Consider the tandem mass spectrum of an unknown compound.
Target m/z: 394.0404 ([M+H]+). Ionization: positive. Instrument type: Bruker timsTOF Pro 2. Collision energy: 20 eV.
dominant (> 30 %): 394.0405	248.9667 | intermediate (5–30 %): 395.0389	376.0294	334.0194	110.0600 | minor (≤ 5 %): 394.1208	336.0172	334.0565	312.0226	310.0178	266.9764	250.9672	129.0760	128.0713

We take [M+H]+, so the intact neutral weighs 394.0404 - 1.0073 = 393.0331 Da.
Elemental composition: C16H16BrN3O4, +1.8 ppm, RDBE 10.
Identify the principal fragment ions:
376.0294 C16H15BrN3O3+, loss of water (H2O)
334.0194 C14H13BrN3O2+, loss of acetic acid (C2H4O2)
310.0178 C12H13BrN3O2+, loss of C4H4O2
248.9667 C10H6BrN2O+, loss of C6H11NO3
110.0600 C6H8NO+, loss of C10H9BrN2O3
Fragment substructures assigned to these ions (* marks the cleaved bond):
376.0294 *C(=O)CC1CN(C(=O)c2ccn(-c3cccc(Br)c3)n2)CCO1
334.0194 *C1CN(C(=O)c2ccn(-c3cccc(Br)c3)n2)CCO1
310.0178 *OCCN(*)C(=O)c1ccn(-c2cccc(Br)c2)n1
248.9667 *C(=O)c1ccn(-c2cccc(Br)c2)n1
We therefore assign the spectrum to O=C(O)CC1CN(C(=O)c2ccn(-c3cccc(Br)c3)n2)CCO1, a compound of formula C16H16BrN3O4.
